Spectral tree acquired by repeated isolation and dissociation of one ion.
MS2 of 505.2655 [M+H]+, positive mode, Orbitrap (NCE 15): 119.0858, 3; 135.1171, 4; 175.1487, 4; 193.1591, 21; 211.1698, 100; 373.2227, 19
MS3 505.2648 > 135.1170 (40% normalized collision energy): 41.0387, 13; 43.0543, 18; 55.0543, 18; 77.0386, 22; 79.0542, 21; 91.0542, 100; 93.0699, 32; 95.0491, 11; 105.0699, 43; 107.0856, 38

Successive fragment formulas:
C24H41O11+ -(C14H26O11)-> C10H15+
{"formula": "C24H40O11", "smiles": "CC1=CC(=O)CC(C)(C)C1CCC(C)OC1OC(COC2OCC(O)C(O)C2O)C(O)C(O)C1O", "name": "2-Cyclohexen-1-one, 3,5,5-trimethyl-4-(3-((6-O-beta-D-xylopyranosyl-beta-D-glucopyranosyl)oxy)butyl)-", "main_genus": "Salacia"}
